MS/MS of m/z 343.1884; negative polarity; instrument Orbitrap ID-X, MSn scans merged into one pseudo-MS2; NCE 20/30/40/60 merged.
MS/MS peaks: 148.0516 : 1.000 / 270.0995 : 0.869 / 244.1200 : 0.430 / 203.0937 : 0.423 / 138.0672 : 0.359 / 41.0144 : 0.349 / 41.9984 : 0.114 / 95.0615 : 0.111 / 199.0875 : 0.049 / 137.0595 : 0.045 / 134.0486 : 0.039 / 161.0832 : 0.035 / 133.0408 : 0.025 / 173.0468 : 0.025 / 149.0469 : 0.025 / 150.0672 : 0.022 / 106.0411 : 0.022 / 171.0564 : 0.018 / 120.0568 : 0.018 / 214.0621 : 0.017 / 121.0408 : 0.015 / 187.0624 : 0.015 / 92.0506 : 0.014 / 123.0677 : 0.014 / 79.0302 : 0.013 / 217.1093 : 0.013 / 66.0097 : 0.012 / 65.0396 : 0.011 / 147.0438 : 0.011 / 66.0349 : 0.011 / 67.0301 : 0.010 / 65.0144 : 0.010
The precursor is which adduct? [M-H]-. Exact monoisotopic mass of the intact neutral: 344.1961. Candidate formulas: C17H24N6O2 (-1.2 ppm), C16H28N2O6 (+2.7 ppm), C10H29FN8S2 (+4.7 ppm); 17 CHNOPSFCl formulas within 5 ppm. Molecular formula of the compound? C17H24N6O2. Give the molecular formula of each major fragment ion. 270.0995 C13H12N5O2-; 244.1200 C12H14N5O-; 203.0937 C10H11N4O-; 148.0516 C7H6N3O-; 41.0144 CHN2-. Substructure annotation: urea; pyrazole; pyrimidine. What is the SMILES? Cc1nc(-n2nc(C3CC3)cc2NC(=O)NC(C)(C)C)[nH]c(=O)c1C.
